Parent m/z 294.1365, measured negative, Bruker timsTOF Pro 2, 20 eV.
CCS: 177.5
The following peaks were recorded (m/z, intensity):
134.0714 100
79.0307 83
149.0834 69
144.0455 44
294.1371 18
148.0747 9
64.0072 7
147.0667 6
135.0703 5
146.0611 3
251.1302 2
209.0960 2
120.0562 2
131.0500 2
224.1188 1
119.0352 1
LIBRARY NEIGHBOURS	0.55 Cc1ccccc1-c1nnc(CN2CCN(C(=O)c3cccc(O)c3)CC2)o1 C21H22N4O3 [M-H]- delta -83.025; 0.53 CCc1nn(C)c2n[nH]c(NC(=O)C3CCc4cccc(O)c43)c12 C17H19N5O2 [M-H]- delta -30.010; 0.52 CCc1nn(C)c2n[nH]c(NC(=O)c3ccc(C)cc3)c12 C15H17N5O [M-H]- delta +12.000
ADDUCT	[M-H]-
NEUTRAL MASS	295.1433
FORMULA	C16H17N5O
SMILES	CCc1nn(C)c2[nH]nc(NC(=O)C3Cc4ccccc43)c12
